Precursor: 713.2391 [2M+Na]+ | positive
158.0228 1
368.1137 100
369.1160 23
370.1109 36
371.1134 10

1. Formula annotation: C18H20ClN3O2
2. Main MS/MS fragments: 368.1137 C18H20ClN3NaO2+
3. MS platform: Bruker timsTOF Pro 2
4. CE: stepped 20/40/60 eV
5. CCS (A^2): 268.6
